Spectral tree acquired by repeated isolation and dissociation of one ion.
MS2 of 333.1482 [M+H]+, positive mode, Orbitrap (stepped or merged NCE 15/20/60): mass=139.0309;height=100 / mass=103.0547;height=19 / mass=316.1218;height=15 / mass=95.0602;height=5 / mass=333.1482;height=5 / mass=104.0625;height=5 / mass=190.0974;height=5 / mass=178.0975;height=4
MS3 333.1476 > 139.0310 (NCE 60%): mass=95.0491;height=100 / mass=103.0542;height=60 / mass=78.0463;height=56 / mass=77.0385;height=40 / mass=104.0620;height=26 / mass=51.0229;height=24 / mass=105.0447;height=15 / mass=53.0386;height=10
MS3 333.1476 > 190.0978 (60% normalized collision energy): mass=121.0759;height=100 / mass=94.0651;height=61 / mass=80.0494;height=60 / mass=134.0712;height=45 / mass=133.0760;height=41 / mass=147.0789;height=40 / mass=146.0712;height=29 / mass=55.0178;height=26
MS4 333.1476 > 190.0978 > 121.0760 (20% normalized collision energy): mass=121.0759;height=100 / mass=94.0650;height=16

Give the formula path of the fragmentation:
C17H22ClN4O+ -(C9H14N4O)-> C8H8Cl+
C17H22ClN4O+ -(C7H10ClN)-> C10H12N3O+ -(C3H3NO)-> C7H9N2+
{"formula": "C17H21ClN4O", "smiles": "Cc1cc(Cl)ccc1CNC1CCC(=O)NC1c1ccnn1C"}
